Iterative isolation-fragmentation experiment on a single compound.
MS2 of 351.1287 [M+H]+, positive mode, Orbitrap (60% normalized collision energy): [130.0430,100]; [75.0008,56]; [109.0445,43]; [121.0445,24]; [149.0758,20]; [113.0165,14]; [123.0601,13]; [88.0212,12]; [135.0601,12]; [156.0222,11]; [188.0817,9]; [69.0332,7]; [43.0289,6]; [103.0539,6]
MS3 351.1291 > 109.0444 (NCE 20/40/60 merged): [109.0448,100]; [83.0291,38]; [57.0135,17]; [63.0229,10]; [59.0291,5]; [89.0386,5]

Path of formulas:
C16H20FN4O2S+ -(C9H14N4O2S)-> C7H6F+
formula	C16H19FN4O2S
smiles	CCc1nnc(NC(=O)NC2(c3ccc(F)cc3)CCOCC2)s1
